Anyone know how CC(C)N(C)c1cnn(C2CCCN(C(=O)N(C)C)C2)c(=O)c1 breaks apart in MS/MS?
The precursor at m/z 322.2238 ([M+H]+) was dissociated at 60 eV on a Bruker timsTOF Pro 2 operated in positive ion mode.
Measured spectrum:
67.0544:5[C5H7+] 72.0446:31[C3H6NO+] 81.0449:15[C4H5N2+] 82.0291:5[C4H4NO+] 82.0651:6[C5H8N+] 83.0358:4 84.0560:6 84.0809:3[C5H10N+] 96.0557:3[C4H6N3+] 109.0400:7[C5H5N2O+] 110.0604:11[C6H8NO+] 126.0666:100[C5H8N3O+] 137.0710:3[C7H9N2O+] 138.0662:9[C6H8N3O+] 150.0662:3[C7H8N3O+] 168.1135:7[C8H14N3O+] 233.1033:4[C11H13N4O2+] 235.1189:20[C11H15N4O2+] 247.1190:3[C12H15N4O2+] 277.1660:6[C14H21N4O2+]
